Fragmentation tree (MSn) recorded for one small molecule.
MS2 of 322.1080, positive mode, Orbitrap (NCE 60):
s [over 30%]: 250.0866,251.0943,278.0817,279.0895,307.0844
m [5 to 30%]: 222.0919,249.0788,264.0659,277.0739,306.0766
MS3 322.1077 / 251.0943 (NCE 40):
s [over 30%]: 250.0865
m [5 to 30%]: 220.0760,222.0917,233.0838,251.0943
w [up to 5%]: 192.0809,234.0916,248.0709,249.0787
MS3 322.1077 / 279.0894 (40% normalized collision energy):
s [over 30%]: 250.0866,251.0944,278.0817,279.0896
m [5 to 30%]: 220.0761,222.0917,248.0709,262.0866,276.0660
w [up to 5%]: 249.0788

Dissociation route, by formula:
C19H16NO4+, minus C3H3O2 gives C16H13NO2+
C19H16NO4+, minus C2H3O gives C17H13NO3+
ADDUCT	[M]+
FORMULA	C19H16NO4+
CLASS	Alkaloids and derivatives / Protoberberine alkaloids and derivatives
SMILES	COc1cc2c(cc1O)CC[n+]1cc3c4c(ccc3cc1-2)OCO4
NAME	Groenlandicine
